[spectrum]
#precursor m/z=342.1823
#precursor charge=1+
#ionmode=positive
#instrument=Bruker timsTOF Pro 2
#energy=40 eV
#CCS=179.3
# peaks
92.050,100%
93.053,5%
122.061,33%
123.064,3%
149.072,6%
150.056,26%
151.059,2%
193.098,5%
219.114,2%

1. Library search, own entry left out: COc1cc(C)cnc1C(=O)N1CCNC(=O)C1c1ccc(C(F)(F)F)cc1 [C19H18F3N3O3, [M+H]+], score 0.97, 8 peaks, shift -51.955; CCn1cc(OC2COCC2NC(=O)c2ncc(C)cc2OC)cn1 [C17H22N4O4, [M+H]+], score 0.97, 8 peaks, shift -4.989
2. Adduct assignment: [M+H]+
3. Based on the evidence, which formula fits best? C19H23N3O3
4. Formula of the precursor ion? C19H24N3O3+
5. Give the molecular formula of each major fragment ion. 193.098 C10H13N2O2+; 150.056 C8H8NO2+; 149.072 C8H9N2O+; 122.061 C7H8NO+; 92.050 C6H6N+
6. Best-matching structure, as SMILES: C1CN(C(=O)c2ncc(C)cc2OC)CCN1c1cccc(OC)c1
